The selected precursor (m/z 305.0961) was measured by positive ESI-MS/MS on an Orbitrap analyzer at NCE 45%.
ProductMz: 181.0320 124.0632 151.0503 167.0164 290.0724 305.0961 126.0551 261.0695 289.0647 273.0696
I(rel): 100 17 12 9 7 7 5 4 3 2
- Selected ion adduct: [M+H]+
- Candidate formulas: C15H16N2O3S (+2.2 ppm), C10H11F3N6O2 (-2.4 ppm), C20H13FO2 (-3.7 ppm), C14H21ClO3S (-3.8 ppm), C10H23Cl2N2O2P (+4.6 ppm); 30 CHNOPSFCl formulas within 5 ppm
- Anyone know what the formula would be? C15H16N2O3S
- Exercise: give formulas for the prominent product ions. 181.0320 C9H9O2S+; 151.0503 C7H7N2O2+; 124.0632 C6H8N2O+
- Contained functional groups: amide, methoxy, thioether, benzene ring, pyridine
- Annotated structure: COc1ccc(NC(=O)c2ccc(SC)cc2OC)cn1
